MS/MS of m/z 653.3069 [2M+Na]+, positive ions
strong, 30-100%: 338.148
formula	C17H21N3O3
instrument	Bruker timsTOF Pro 2
collision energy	60 eV
ccs	246.6
